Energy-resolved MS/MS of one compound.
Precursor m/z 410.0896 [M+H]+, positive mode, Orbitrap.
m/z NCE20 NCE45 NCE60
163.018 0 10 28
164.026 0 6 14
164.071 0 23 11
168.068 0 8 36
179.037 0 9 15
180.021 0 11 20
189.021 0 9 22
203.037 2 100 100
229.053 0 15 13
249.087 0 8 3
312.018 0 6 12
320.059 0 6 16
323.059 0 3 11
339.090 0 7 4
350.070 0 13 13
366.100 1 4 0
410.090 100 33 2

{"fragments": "350.070 C19H13ClN3O2+; 320.059 C18H11ClN3O+", "formula": "C21H16ClN3O4", "smiles": "COc1cccc(OC)c1-c1cc(C(=O)O)nn1-c1ccnc2cc(Cl)ccc12"}
